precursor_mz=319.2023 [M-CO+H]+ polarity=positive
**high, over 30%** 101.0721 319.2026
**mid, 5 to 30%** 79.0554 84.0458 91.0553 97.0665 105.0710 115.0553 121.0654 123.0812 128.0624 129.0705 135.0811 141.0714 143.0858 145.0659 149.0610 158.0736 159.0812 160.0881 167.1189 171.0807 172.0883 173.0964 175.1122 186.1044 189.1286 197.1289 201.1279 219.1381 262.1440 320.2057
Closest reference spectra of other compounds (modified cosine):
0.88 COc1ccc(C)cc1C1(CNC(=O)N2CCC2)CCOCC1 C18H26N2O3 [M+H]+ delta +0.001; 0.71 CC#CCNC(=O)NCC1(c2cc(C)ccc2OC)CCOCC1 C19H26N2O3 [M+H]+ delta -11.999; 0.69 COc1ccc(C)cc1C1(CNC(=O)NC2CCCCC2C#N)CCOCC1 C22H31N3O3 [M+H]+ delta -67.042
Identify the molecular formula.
C19H26N2O4
Determine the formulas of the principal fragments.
197.1289 C10H17N2O2+, 173.0964 C12H13O+, 135.0811 C9H11O+, 105.0710 C8H9+, 101.0721 C4H9N2O+
Unsaturation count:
8
Any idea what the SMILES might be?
CCOC(=O)C1(NC(=O)CNC(=O)C(C)CC)CCc2ccccc21
MS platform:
Bruker timsTOF Pro 2
CE:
stepped 20/40/60 eV
CCS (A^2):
174.6
